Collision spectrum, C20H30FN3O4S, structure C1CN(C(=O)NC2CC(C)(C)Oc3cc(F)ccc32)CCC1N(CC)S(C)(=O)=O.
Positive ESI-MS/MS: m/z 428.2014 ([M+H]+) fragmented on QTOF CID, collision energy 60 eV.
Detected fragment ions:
dominant, over 30%:
179.0876 [C11H12FO+], 125.0403 [C7H6FO+], 109.0452 [C7H6F+]
intermediate, 5 to 30%:
151.0558 [C9H8FO+], 137.0401 [C8H6FO+], 164.0639, 123.0610 [C8H8F+], 151.0920 [C10H12F+], 139.0558 [C8H8FO+], 84.0808 [C5H10N+], 131.0861, 150.0484
minor, up to 5%:
161.0765 [C11H10F+], 205.0640 [C7H13N2O3S+], 97.0453 [C6H6F+], 146.0535, 103.0548 [C8H7+], 127.0877 [C6H11N2O+]
CCS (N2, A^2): 198.0
